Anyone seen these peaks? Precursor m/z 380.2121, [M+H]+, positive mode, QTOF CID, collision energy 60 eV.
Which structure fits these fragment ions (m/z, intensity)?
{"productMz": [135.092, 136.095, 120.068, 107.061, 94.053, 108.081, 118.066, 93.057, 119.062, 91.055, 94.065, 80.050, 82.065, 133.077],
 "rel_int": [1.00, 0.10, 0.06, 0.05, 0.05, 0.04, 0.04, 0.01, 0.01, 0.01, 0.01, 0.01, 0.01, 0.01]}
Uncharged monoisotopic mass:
379.2042
Based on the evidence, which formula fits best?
C18H29N5O2S
For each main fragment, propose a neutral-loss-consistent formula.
135.092 C8H11N2+; 120.068 C7H8N2+; 118.066 C8H8N+; 107.061 C6H7N2+; 94.053 C5H6N2+
Annotation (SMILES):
Cc1nn(CC(C)C)c(C)c1S(=O)(=O)N(C)Cc1cn2c(n1)CCCC2
